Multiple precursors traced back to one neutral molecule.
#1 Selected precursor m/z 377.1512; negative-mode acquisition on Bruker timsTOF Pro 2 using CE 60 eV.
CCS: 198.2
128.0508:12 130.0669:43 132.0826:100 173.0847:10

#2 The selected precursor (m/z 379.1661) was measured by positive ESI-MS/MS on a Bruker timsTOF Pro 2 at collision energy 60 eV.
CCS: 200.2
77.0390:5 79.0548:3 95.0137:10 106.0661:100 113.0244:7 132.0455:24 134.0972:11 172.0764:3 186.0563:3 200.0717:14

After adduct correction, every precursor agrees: 378.1585 from 377.1512 as [M-H]-, 378.1588 from 379.1661 as [M+H]+.
MolecularFormula: C22H22N2O4. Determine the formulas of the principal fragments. from the [M-H]- precursor, 173.0847 C11H11NO-; 132.0826 C9H10N-; 130.0669 C9H8N-; 128.0508 C9H6N-. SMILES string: O=C(Cc1ccc(NC(=O)C2(C(=O)O)CC2)cc1)N1CCCc2ccccc21.
